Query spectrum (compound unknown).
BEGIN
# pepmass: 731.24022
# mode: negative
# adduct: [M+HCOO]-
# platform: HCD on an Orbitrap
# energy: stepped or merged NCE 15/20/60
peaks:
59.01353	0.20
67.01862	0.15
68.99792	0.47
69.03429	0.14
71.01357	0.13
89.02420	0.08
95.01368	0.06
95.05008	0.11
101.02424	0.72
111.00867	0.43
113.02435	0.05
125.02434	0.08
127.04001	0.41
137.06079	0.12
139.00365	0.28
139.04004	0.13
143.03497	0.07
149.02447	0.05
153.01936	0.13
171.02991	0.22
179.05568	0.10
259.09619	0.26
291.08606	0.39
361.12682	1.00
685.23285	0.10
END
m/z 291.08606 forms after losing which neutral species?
C17H28O13
Elemental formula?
C31H42O17
Enter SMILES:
CC=C1C(OC2OC(COC3OC(CO)C(O)C(O)C3O)C(O)C(O)C2O)OC=C(C(=O)OC)C1CC(=O)OCCc1ccc(O)cc1
Which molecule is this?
Excelside b
Source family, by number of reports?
Oleaceae
